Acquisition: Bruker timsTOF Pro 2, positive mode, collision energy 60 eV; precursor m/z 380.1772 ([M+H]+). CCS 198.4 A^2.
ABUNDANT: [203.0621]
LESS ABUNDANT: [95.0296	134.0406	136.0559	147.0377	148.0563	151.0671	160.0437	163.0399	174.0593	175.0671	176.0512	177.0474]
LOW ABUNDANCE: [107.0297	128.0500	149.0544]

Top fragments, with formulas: 203.0621 C11H8FN2O+; 175.0671 C10H8FN2+; 174.0593 C10H7FN2+. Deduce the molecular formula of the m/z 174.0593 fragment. C10H7FN2+. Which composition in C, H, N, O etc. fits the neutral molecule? C22H22FN3O2. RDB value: 13. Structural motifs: amide; benzene ring; piperidine; pyrazole; aryl fluoride. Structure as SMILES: Cc1c(C(=O)N2CCC(Oc3ccccc3)CC2)cnn1-c1ccc(F)cc1. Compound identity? 1-[1-(4-fluorophenyl)-5-methyl-1H-pyrazole-4-carbonyl]-4-phenoxypiperidine.
